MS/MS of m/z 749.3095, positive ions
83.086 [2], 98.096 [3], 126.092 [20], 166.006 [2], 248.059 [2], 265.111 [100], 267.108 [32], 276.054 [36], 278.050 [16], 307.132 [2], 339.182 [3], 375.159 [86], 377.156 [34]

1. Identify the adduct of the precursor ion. [2M+H]+
2. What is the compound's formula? C19H23ClN4O2
3. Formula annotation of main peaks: 276.054 C13H11ClN3O2+; 265.111 C14H18ClN2O+; 126.092 C7H12NO+; 98.096 C6H12N+
4. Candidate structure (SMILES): CC1CCCCN1C(=O)c1ccc(NCc2noc(C3CC3)n2)cc1Cl
5. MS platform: Bruker timsTOF Pro 2
6. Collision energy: 60 eV
7. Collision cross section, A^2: 274.8
